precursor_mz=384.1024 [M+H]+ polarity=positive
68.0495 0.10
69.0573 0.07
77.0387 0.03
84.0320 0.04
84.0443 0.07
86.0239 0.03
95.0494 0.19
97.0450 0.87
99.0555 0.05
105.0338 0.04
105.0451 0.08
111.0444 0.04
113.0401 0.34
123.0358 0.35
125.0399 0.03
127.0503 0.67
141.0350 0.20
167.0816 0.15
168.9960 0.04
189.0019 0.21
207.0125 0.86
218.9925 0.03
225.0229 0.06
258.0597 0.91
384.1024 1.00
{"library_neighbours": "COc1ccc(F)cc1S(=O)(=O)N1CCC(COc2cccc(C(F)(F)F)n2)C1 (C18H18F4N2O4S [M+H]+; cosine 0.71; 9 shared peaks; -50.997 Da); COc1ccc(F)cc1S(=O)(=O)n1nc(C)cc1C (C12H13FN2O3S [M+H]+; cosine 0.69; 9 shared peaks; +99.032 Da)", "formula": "C16H18FN3O5S", "smiles": "C1C(Oc2cncc(OC)n2)CCN1S(=O)(=O)c1cc(F)ccc1OC", "instrument": "Orbitrap ID-X", "collision_energy": "merged NCE 20/30/60"}
